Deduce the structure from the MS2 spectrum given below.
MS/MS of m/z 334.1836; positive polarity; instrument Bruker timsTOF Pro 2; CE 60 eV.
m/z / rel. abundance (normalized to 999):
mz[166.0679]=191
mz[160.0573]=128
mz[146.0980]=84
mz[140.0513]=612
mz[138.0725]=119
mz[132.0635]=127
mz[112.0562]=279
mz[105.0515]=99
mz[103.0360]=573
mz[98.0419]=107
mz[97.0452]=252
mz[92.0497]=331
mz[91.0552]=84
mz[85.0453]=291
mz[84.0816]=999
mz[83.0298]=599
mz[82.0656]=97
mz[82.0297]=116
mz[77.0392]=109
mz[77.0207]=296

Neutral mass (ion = [M+H]+): 334.1836 - 1.0073 = 333.1763 Da.
Accurate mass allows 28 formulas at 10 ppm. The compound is C16H25F2NO4 (+3.5 ppm, 4 rings plus double bonds).
Can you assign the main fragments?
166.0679 C6H10F2NO2+, loss of C10H16O2
160.0573 C7H8F2NO+, loss of C9H18O3
112.0562 C6H7FN+, loss of C10H19FO4
103.0360 C5H5F2+, loss of C11H21NO4
97.0452 C6H6F+, loss of C10H20FNO4
92.0497 C6H6N+, loss of C10H20F2O4
85.0453 C5H6F+, loss of C11H20FNO4
84.0816 C5H10N+, loss of C11H16F2O4; tetrahydropyridinium (piperidine type)
77.0207 C3H3F2+, loss of C13H23NO4
Give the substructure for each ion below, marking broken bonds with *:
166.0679 *N(*)C(=O)C(F)(F)C1(O)CCC1
160.0573 *C1CCN(C(=O)C(*)(F)F)CC1
103.0360 *C(F)(F)C1(*)CCC1
84.0816 *C1CCN(*)CC1
Spectrum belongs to 2,2-difluoro-2-(1-hydroxycyclobutyl)-1-{4-[(oxolan-3-yl)methoxy]piperidin-1-yl}ethan-1-one (C16H25F2NO4); structure given as C1CCC1(O)C(F)(F)C(=O)N1CCC(OCC2CCOC2)CC1.
